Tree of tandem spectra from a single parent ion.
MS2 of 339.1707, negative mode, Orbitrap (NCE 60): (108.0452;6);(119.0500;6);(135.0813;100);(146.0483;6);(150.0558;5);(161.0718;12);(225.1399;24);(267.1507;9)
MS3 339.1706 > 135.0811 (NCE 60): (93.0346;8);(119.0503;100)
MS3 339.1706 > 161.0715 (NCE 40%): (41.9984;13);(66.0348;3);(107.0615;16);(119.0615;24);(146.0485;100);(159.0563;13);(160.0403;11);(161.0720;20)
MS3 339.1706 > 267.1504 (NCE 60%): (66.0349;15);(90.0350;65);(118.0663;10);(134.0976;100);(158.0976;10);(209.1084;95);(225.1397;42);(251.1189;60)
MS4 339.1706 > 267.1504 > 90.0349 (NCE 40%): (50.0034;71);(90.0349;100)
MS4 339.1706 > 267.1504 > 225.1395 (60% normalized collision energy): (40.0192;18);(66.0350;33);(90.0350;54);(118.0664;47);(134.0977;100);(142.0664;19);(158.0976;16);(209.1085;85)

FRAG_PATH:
C20H23N2O3- -(C11H12N2O2)-> C9H11O-
C20H23N2O3- -(C11H14O2)-> C9H9N2O-
C20H23N2O3- -(C3H4O2)-> C17H19N2O- -(C11H15NO)-> C6H4N-
C20H23N2O3- -(C3H4O2)-> C17H19N2O- -(C2H2O)-> C15H17N2-
Question: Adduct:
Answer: [M-H]-
Question: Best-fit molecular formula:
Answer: C20H24N2O3
Question: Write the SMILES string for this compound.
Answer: c1cc(NC(C)=O)cc(NC(=O)C(C)Oc2ccc(C(C)C)cc2)c1
